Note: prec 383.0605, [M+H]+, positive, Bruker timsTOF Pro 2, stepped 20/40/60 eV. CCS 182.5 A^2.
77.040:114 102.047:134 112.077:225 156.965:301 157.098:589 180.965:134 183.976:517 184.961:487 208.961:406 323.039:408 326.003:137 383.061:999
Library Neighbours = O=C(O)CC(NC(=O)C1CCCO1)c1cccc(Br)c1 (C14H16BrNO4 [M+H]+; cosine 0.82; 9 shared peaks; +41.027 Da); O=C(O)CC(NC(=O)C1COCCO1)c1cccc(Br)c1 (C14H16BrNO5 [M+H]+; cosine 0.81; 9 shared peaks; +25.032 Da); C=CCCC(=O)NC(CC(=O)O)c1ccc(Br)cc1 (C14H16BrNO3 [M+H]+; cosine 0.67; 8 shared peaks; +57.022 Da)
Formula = C16H19BrN2O4
Fragments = 326.003 C13H13BrNO4+, 323.039 C14H16BrN2O2+, 208.961 C9H6BrO+, 183.976 C7H7BrN+, 157.098 C7H13N2O2+, 156.965 C6H6Br+, 112.077 C6H10NO+, 102.047 C8H6+
Groups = carboxylic acid; amide; lactam; benzene ring; aryl bromide
Smiles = CCN1CC(C(=O)NC(CC(=O)O)c2cccc(Br)c2)CC1=O
